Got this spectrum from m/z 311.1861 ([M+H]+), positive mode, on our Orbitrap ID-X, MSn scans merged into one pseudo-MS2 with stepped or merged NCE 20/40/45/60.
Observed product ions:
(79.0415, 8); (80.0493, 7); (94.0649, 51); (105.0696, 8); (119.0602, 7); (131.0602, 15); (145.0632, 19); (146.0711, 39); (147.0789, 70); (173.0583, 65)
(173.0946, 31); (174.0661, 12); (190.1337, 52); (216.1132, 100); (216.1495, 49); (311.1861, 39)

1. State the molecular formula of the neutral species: C18H22N4O
2. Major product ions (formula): 216.1495 C13H18N3+, 216.1132 C12H14N3O+, 190.1337 C11H16N3+, 173.0946 C10H11N3+, 173.0583 C9H7N3O+, 147.0789 C8H9N3+, 146.0711 C8H8N3+, 94.0649 C6H8N+
3. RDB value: 10
4. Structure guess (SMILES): CC(C)Cc1nc2ccc(NC(=O)C(C)n3cccc3)cc2[nH]1
